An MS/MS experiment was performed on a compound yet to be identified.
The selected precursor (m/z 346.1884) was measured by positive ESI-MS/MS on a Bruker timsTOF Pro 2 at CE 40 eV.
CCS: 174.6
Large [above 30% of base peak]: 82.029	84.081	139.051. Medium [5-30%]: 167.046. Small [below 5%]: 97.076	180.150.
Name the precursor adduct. [M+H]+. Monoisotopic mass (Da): 345.1801. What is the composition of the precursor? C17H24N5O3+. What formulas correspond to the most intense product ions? 180.150 C10H18N3+, 167.046 C7H7N2O3+, 139.051 C6H7N2O2+, 84.081 C5H10N+, 82.029 C4H4NO+. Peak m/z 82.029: C4H4NO+. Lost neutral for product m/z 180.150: C7H6N2O3. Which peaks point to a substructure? 84.081 = tetrahydropyridinium (piperidine type). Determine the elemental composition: C17H23N5O3. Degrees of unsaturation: 9. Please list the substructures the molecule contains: amide; piperidine; pyrazole; pyrimidine. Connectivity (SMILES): Cc1cc(C)n(C2CCCN(C(=O)Cn3ccc(=O)n(C)c3=O)C2)n1.
